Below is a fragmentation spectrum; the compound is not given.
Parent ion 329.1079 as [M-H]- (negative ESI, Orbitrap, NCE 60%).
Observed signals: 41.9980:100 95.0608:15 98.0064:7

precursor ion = C16H17N4O2S-
fragments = 98.0064 C4H4NS-, 95.0608 C5H7N2-, 41.9980 CNO-
diagnostic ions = 41.9980 = cyanate
formula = C16H18N4O2S
groups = urea, furan, thiophene, pyrazole
smiles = Cc1cc(C)n(C(CNC(=O)Nc2cccs2)c2ccco2)n1
